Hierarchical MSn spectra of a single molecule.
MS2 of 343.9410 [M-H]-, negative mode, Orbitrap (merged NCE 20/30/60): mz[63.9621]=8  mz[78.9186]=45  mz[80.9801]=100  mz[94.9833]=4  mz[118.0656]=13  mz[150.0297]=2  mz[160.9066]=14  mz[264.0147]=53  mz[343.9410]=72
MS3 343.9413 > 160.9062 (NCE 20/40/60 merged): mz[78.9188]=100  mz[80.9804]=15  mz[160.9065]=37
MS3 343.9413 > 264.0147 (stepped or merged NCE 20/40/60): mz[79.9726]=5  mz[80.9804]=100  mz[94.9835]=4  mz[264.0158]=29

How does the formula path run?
C12H11BrNO2S2- -(C8H9NO2S)-> C4H2BrS-
C12H11BrNO2S2- -(BrH)-> C12H10NO2S2-
- Neutral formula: C12H12BrNO2S2
- Please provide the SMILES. CC(NS(=O)(=O)c1ccc(Br)s1)c1ccccc1
